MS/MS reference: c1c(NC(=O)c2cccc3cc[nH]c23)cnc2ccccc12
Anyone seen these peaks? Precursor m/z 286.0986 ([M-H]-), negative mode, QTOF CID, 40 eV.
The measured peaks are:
116.0511; 62 C8H6N-
141.0457; 3 C9H5N2-
143.0618; 100 C9H7N2-
144.0453; 3 C9H6NO-
169.0404; 3 C10H5N2O-
243.0927; 16
269.0713; 3 C18H9N2O-
286.0993; 15 C18H12N3O-
Ion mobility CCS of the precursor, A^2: 166.3
